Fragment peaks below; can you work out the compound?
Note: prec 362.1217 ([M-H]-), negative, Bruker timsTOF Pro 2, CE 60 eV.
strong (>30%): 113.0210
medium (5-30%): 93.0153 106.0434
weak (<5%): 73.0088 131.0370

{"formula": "C19H19F2NO4", "groups": "carboxylic acid; amide; methoxy; benzene ring; aryl fluoride", "smiles": "COc1ccc(CC(=O)N(CCC(=O)O)Cc2cccc(F)c2F)cc1"}
